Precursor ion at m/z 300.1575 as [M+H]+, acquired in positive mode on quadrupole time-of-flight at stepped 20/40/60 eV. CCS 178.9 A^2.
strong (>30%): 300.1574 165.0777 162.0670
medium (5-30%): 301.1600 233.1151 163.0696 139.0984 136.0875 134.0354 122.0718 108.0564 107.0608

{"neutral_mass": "299.1495", "precursor_ion": "C14H18N7O+", "fragments": "165.0777 C7H9N4O+, 162.0670 C8H8N3O+, 136.0875 C7H10N3+, 134.0354 C6H4N3O+, 122.0718 C6H8N3+", "formula": "C14H17N7O", "rdbe": "10", "groups": "urea; pyrimidine", "smiles": "O=C(Nc1cnc(C2CC2)nc1)NC1CCc2ncnn2C1"}
